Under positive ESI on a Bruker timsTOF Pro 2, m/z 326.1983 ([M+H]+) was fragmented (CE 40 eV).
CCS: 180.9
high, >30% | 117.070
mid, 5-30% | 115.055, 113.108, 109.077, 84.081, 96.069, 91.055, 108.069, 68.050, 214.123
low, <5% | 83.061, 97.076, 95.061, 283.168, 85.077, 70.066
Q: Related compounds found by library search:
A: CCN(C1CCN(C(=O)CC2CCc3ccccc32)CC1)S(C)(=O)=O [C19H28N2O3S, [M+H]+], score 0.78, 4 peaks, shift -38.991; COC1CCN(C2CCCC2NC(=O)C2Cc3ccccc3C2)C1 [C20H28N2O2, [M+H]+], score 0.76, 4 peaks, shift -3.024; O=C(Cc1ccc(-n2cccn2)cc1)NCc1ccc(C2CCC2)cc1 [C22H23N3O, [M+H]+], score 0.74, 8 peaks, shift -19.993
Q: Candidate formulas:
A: C18H23N5O (+2.3 ppm), C13H29FN3O3P (-6.3 ppm), C16H33Cl2NO (-8.9 ppm); 21 CHNOPSFCl formulas within 10 ppm
Q: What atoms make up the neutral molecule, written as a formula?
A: C18H23N5O
Q: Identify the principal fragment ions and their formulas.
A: 117.070 C9H9+, 115.055 C9H7+, 113.108 C6H13N2+
Q: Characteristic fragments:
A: 91.055 = benzyl/tropylium
Q: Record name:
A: (3R,4S)-1-(2,3-dihydro-1H-indene-2-carbonyl)-N,N-dimethyl-4-(1H-1,2,3-triazol-1-yl)pyrrolidin-3-amine
Q: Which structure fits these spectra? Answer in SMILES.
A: CN(C)C1CN(C(=O)C2Cc3ccccc3C2)CC1n1ccnn1
